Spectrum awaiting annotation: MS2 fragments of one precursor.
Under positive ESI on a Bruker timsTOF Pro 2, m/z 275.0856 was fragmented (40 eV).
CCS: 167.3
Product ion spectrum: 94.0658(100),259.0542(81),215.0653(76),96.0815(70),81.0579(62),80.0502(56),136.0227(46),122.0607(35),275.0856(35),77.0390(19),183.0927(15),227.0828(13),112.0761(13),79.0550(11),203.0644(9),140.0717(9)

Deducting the [M+H]+ adduct from the precursor gives 275.0856 - 1.0073 = 274.0783 Da.
40 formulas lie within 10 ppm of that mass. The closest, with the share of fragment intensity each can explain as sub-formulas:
C11H15FN2O3S -1.5 ppm, 98%
C14H14N2O2S +2.6 ppm, 100%
C9H15ClN6S +5.8 ppm, 80%
C11H12F2N2O4 +6.6 ppm, 92%
C7H11FN8OS +8.3 ppm, 100%
Fragment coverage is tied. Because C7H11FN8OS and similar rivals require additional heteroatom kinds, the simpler C14H14N2O2S is chosen (+2.6 ppm; RDBE 9).
My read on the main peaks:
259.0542 C13H11N2O2S+, loss of CH4
215.0653 C12H11N2S+, loss of C2H4O2
203.0644 C11H11N2S+, loss of C3H4O2
So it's CC(C)c1nc(C=Cc2cccs2)ncc1C(=O)O, which fits C14H14N2O2S.
